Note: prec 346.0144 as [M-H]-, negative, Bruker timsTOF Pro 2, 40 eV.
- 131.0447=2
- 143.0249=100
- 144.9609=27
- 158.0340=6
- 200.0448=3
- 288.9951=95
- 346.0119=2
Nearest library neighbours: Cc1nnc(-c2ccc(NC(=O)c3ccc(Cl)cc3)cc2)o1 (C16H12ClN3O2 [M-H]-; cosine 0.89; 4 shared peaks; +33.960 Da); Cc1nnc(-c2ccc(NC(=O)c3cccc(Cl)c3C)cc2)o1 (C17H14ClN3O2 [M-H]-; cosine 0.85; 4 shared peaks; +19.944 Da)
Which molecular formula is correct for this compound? C16H11Cl2N3O2
Calculated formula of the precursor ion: C16H10Cl2N3O2-
Which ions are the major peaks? 158.0340 C8H4N3O-; 144.9609 C6H3Cl2-; 143.0249 C8H3N2O-
What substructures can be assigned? amide, benzene ring, aryl chloride
Compound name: 2,4-dichloro-N-[4-(5-methyl-1,3,4-oxadiazol-2-yl)phenyl]benzamide
Predicted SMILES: Cc1nnc(-c2ccc(NC(=O)c3ccc(Cl)cc3Cl)cc2)o1
